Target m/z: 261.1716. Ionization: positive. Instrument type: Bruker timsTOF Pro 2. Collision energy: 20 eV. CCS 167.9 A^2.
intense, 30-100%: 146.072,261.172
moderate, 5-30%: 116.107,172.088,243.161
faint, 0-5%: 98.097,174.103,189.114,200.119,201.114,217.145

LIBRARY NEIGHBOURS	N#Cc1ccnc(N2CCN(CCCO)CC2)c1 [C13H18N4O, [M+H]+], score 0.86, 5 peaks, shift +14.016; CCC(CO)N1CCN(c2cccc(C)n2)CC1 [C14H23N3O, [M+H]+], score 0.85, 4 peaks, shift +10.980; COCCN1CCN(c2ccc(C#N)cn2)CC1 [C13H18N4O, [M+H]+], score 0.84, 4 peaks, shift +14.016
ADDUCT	[M+H]+
FORMULA	C14H20N4O
FRAGMENTS	243.161 C14H19N4+; 172.088 C10H10N3+; 146.072 C8H8N3+
SMILES	CCC(CO)N1CCN(c2ccc(C#N)cn2)CC1
